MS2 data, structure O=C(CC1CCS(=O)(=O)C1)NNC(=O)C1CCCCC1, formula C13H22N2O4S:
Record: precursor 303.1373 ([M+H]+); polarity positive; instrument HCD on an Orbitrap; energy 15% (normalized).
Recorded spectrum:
**large (over 30%)** 83.0853 111.0802 303.1372
**medium (5 to 30%)** 143.1178 193.0641
**small (up to 5%)** 55.0541 225.0103
